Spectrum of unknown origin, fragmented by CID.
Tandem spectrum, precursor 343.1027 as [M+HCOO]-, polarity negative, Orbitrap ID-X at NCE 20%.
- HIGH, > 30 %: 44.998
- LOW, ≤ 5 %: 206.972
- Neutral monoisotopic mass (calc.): 298.1041
- Formula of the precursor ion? C14H14F3N4O3-
- Which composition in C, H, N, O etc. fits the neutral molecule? C13H13F3N4O
- Unsaturation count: 8
- Predicted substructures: amide, benzene ring, trifluoromethyl
- In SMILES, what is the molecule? CCC(=O)NCc1cn(-c2cccc(C(F)(F)F)c2)nn1
